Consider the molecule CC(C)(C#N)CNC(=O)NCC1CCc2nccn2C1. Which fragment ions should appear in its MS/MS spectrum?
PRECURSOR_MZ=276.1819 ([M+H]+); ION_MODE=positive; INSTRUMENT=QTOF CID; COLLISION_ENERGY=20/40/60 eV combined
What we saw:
81.0451 7 C4H5N2+
82.0529 6 C4H6N2+
95.0612 6 C5H7N2+
107.0611 3 C6H7N2+
121.0768 22 C7H9N2+
135.0927 9 C8H11N2+
152.1189 10 C8H14N3+
178.0982 71 C9H12N3O+
276.1822 100 C14H22N5O+
Ion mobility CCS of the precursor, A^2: 160.4
